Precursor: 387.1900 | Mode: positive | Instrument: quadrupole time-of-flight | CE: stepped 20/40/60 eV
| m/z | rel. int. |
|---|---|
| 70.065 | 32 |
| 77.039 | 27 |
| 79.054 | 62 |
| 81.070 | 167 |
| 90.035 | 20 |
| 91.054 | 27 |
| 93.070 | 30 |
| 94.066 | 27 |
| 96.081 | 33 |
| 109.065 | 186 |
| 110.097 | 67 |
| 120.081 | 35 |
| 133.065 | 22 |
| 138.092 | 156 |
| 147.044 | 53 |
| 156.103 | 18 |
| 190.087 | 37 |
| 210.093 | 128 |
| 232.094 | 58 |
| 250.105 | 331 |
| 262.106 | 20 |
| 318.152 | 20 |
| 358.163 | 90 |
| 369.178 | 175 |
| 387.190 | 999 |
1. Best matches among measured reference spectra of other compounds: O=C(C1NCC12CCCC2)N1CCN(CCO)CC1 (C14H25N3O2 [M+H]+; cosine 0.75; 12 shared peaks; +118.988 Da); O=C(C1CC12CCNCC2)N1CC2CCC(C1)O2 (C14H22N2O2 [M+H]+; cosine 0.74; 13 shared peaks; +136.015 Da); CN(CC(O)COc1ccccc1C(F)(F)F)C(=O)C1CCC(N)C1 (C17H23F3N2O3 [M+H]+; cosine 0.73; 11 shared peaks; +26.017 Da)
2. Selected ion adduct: [M+H]+
3. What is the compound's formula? C19H25F3N2O3
4. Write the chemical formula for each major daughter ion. 369.178 C19H24F3N2O2+, 250.105 C11H15F3NO2+, 109.065 C7H9O+
5. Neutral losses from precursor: H2O (water) to 369.178
6. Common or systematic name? N-{2-hydroxy-3-[2-(trifluoromethyl)phenoxy]propyl}-N-methyl-6-azaspiro[2.5]octane-1-carboxamide
7. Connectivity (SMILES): CN(CC(O)COc1ccccc1C(F)(F)F)C(=O)C1CC12CCNCC2
